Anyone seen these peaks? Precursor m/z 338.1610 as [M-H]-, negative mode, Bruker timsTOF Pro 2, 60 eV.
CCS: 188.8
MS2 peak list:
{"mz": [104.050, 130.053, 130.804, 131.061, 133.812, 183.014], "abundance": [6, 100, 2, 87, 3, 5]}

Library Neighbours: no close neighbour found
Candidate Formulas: C15H27F2NO3S (+0.9 ppm), C15H25ClF3N3 (-1.9 ppm), C18H21N5O2 (-3.7 ppm), C9H23FN9O2P (-4.0 ppm), C21H25NOS (+7.6 ppm); 31 CHNOPSFCl formulas within 10 ppm
Formula: C18H21N5O2
Fragments: 131.061 C8H7N2-; 130.053 C8H6N2-; 104.050 C7H6N-
Name: N-[(2R,3S)-2-(1,5-dimethyl-1H-pyrazol-4-yl)oxolan-3-yl]-2-(1H-indazol-5-yl)acetamide
Smiles: Cc1c(C2OCCC2NC(=O)Cc2ccc3[nH]ncc3c2)cnn1C
